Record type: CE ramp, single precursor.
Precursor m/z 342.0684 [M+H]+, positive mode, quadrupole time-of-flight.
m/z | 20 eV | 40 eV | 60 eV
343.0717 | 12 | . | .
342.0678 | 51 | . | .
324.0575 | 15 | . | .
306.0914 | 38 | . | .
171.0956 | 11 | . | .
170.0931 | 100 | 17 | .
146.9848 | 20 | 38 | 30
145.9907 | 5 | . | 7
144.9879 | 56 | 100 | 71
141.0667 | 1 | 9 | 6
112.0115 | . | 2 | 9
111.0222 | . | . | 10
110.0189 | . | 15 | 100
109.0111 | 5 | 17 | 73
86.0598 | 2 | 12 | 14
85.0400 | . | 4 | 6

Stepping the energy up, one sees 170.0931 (C7H12N3O2+) lose its lead to 110.0189 (C6H6S+).
1. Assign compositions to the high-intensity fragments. 324.0575 C14H15ClN3O2S+; 306.0914 C14H16N3O3S+; 170.0931 C7H12N3O2+; 144.9879 C6H6ClS+; 110.0189 C6H6S+; 109.0111 C6H5S+; 86.0598 C4H8NO+
2. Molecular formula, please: C14H16ClN3O3S
3. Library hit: 2-(5-chlorothiophen-2-yl)-1-[2-(5-methyl-1,3,4-oxadiazol-2-yl)morpholin-4-yl]propan-1-one
4. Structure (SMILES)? CC(C(=O)N1CCOC(c2nnc(C)o2)C1)c1ccc(Cl)s1
